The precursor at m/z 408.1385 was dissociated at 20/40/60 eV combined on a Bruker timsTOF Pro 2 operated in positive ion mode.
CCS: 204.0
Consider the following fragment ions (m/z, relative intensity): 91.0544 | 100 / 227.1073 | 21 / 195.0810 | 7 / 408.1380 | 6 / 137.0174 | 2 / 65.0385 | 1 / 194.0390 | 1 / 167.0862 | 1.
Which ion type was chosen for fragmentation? [M+H]+
Key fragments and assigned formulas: 227.1073 C15H15O2+, 195.0810 C14H11O+, 91.0544 C7H7+
Which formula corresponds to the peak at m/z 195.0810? C14H11O+
From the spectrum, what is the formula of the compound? C22H21N3O3S
Can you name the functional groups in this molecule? amide; methoxy; benzene ring; imidazole; thiazole
Which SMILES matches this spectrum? C(Oc1ccc(CNC(=O)Cc2cn3ccsc3n2)cc1OC)c1ccccc1
